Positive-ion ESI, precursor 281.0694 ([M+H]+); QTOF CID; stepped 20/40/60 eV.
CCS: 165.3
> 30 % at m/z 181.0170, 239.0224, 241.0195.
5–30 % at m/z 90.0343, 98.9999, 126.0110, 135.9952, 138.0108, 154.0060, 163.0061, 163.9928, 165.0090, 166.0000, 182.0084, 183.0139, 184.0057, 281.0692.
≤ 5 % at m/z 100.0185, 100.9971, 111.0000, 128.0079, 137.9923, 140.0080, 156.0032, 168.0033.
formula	C13H13ClN2O3
groups	ester; benzene ring; pyrimidine; aryl chloride
smiles	n1(CC(=O)OC(C)C)cnc2ccc(Cl)cc2c1=O
